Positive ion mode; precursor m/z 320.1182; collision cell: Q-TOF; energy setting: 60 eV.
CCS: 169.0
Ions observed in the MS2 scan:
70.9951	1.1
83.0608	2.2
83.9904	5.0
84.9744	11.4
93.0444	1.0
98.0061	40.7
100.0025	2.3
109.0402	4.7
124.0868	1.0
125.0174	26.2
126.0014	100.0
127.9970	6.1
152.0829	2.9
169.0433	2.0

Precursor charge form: [M+H]+. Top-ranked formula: C14H17N5O2S. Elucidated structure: COc1ccnc(N2CCN(C(=O)c3csc(C)n3)CC2)n1.
